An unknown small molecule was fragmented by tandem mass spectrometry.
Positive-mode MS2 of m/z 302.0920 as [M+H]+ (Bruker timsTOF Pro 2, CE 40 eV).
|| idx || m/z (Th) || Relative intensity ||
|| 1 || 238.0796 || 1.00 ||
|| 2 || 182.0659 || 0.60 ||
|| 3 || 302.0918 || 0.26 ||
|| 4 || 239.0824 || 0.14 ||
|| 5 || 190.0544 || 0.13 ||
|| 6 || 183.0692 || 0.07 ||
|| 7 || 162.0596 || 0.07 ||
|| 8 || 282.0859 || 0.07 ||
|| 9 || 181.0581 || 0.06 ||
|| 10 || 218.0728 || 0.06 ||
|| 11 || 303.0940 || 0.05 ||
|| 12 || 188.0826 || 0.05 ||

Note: [M+H]+ assumed; M = 302.0920 - 1.0073 = 301.0847 Da.
46 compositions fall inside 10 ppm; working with C13H11F4N3O (+3.0 ppm; RDBE 8).
So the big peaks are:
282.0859 C13H11F3N3O+, loss of hydrogen fluoride (FH)
238.0796 C11H10F2N3O+, loss of C2H2F2
218.0728 C11H9FN3O+, loss of C2H3F3
190.0544 C10H7FN2O+, loss of C3H5F3N
188.0826 C10H10N3O+, loss of C3H2F4
These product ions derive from Cn1c(C(F)F)nc2cc(C(=O)N3CC(F)(F)C3)ccc21, molecular formula C13H11F4N3O.
